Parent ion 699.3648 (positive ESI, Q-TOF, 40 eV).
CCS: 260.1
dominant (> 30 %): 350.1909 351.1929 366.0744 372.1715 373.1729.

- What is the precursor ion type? [2M+H]+
- Deduce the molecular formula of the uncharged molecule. C21H23N3O2
- Precursor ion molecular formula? C42H47N6O4+
